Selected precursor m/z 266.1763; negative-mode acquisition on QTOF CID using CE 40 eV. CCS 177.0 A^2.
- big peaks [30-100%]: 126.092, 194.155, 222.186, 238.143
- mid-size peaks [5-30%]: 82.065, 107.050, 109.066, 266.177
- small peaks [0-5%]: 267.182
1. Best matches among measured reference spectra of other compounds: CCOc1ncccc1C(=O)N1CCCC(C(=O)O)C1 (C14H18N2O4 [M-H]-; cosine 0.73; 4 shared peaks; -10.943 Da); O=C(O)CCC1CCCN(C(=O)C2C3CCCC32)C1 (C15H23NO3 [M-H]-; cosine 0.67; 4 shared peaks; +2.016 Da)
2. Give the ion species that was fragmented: [M-H]-
3. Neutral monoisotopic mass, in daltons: 267.1834
4. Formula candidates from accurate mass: C15H25NO3 (+0.5 ppm), C13H27F2NS (+1.3 ppm), C12H26FNO4 (-3.8 ppm), C8H22FN7O2 (+6.3 ppm); 9 CHNOPSFCl formulas within 10 ppm
5. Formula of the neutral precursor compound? C15H25NO3
6. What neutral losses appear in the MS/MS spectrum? C2H4 (ethylene) to 238.143, CO2 (carbon dioxide) to 222.186
7. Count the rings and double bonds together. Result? 4
8. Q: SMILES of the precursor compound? CCC1(C(=O)N2CCCC(CCC(=O)O)C2)CCC1
